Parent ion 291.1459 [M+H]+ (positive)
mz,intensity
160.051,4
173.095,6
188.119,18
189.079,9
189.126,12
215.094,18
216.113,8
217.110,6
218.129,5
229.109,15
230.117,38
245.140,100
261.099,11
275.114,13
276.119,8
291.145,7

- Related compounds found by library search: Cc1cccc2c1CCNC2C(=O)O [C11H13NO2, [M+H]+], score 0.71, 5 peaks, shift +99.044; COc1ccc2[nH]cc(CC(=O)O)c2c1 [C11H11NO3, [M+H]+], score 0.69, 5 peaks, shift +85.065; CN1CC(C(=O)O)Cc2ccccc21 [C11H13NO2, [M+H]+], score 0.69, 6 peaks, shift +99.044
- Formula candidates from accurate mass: C14H18N4O3 (+2.5 ppm), C8H20F2N4O5 (-5.4 ppm), C12H15FN8 (-6.0 ppm); 19 CHNOPSFCl formulas within 10 ppm
- What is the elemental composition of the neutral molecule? C14H18N4O3
- Assign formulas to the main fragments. 275.114 C13H15N4O3+; 261.099 C12H13N4O3+; 245.140 C13H17N4O+; 229.109 C12H13N4O+; 216.113 C12H14N3O+; 215.094 C11H11N4O+; 189.079 C9H9N4O+; 188.119 C11H14N3+
- Neutral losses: CH2O2 (formic acid (or H2O + CO)) to 245.140, C2H5NO2 (glycine) to 216.113
- Top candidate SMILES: Cn1nc(C(C)(C)C)c2cc(C(=O)NCC(=O)O)cnc21
- Any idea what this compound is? 2-({3-tert-butyl-1-methyl-1H-pyrazolo[3,4-b]pyridin-5-yl}formamido)acetic acid
- Instrument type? Bruker timsTOF Pro 2
- Which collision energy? 40 eV
- Collision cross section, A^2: 175.1
